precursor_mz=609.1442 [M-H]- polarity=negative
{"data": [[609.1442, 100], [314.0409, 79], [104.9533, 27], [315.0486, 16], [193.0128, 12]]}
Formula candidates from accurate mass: C36H26F3O4P (-1.0 ppm), C32H24ClFN6O4 (-2.8 ppm), C27H30O16 (-3.1 ppm), C20H29ClF5N6O6P (+3.3 ppm); 510 CHNOPSFCl formulas within 5 ppm
Elemental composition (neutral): C27H30O16
State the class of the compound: Phenylpropanoids and polyketides > Flavonoids > Flavonoid glycosides
Structure, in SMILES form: COc1cc(O)c2c(=O)c(OC3OC(CO)C(O)C(O)C3OC3OCC(O)C(O)C3O)c(-c3ccc(O)c(O)c3)oc2c1
MS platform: Orbitrap ID-X
Which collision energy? NCE 20%
